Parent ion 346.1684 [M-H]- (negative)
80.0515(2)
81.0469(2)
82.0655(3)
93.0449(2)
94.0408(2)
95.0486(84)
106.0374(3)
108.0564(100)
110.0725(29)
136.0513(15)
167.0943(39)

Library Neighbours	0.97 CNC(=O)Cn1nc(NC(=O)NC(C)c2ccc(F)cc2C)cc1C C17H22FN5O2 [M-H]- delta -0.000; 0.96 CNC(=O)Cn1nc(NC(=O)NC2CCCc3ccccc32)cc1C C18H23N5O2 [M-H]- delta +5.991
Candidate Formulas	C17H22FN5O2 (-0.2 ppm), C12H28F2N3O4P (-8.3 ppm), C13H26N5O4P (+9.9 ppm), C14H26FN5O2S (-9.9 ppm); 38 CHNOPSFCl formulas within 10 ppm
Formula	C17H22FN5O2
Precursor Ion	C17H21FN5O2-
Fragments	167.0943 C7H11N4O-; 136.0513 C6H6N3O-; 110.0725 C5H8N3-; 108.0564 C5H6N3-
Rdbe	9
Smiles	CNC(=O)Cn1nc(NC(=O)NC(C)c2ccc(C)c(F)c2)cc1C
Instrument	Bruker timsTOF Pro 2
Collision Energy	40 eV
Ccs	200.7
